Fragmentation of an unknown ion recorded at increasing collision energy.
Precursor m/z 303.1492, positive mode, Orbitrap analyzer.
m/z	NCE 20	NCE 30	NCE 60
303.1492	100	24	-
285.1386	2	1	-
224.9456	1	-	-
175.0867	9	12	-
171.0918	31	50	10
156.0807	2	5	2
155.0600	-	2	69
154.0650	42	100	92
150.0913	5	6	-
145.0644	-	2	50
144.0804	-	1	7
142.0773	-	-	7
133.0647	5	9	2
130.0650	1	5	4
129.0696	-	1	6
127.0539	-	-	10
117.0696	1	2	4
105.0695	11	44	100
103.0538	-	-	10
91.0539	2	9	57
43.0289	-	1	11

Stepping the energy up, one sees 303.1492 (C20H19N2O+) lose its lead to 105.0695 (C8H9+).
Question: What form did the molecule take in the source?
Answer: [M+H]+
Question: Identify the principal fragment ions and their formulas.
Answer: 175.0867 C10H11N2O+, 171.0918 C11H11N2+, 155.0600 C10H7N2+, 154.0650 C11H8N+, 105.0695 C8H9+, 91.0539 C7H7+, 43.0289 CH3N2+
Question: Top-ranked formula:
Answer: C20H18N2O
Question: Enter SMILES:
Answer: O=C(CCc1ccccc1)NN=Cc1cccc2ccccc12
